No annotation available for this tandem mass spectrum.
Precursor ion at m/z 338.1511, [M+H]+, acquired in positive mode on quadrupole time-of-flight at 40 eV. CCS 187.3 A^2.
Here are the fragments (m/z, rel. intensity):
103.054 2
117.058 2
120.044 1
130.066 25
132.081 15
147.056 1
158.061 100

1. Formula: C19H19N3O3
2. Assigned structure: COC(=O)NCc1ccc(NC(=O)c2cccc3c2ccn3C)cc1
